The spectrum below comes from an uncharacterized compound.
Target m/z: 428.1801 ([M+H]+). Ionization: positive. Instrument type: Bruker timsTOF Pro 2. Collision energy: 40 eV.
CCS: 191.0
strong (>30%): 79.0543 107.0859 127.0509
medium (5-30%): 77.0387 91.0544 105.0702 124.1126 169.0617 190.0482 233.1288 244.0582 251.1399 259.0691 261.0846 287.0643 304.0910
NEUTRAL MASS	427.1719
PRECURSOR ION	C20H25F3N3O4+
FRAGMENTS	259.0691 C11H10F3N2O2+; 190.0482 C8H7F3NO+; 107.0859 C8H11+; 91.0544 C7H7+; 79.0543 C6H7+
DIAGNOSTIC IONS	77.0387 = phenyl
FORMULA	C20H24F3N3O4
RDBE	9
GROUPS	lactam; urea; benzene ring; trifluoromethyl
SMILES	C1(=O)C(NC(=O)NCC2CCC3(CCC3)O2)CCN1c1cccc(OC(F)(F)F)c1
